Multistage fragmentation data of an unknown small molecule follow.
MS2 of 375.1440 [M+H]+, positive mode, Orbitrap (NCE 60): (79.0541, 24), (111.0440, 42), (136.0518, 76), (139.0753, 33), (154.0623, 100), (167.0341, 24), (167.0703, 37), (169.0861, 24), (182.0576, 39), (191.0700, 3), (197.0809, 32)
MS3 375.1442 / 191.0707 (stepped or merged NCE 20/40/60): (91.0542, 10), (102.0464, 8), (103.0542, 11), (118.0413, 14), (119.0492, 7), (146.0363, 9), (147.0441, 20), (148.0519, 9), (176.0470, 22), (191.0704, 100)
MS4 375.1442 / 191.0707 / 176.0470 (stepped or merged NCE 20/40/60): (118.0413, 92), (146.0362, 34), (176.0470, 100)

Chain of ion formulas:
C20H23O7+, minus C9H12O4 gives C11H11O3+, minus CH3 gives C10H8O3+
- Which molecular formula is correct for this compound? C20H22O7
- Name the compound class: Phenylpropanoids and polyketides > Isoflavonoids > Furanoisoflavonoids
- Structure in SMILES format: COc1cc2c(cc1OC)C1Oc3c(cc(OC)c(OC)c3OC)C1CO2
- Which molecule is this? 2,3,8,9,10-pentamethoxy-6a,11a-dihydro-6H-[1]benzofuro[3,2-c]chromene
